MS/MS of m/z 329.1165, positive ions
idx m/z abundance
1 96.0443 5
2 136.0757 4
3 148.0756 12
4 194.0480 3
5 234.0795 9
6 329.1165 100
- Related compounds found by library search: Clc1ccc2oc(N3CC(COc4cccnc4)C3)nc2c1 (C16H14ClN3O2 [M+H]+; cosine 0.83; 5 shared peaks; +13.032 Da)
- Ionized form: [M+H]+
- MONOISOTOPIC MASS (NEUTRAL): 328.1091
- Formulas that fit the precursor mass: C17H17ClN4O (+0.4 ppm), C14H17F5O3 (-1.7 ppm), C17H16F4O2 (+1.8 ppm), C17H25ClS2 (+1.8 ppm), C12H17ClF4N4 (+4.4 ppm); 31 CHNOPSFCl formulas within 5 ppm
- What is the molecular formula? C17H17ClN4O
- Annotated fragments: 234.0795 C12H13ClN3+, 148.0756 C9H10NO+, 96.0443 C5H6NO+
- Annotation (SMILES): Cc1nc(N2CC(COc3cccnc3)C2)c(C#N)c(C)c1Cl
- Instrument: Orbitrap ID-X
- Energy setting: NCE 20
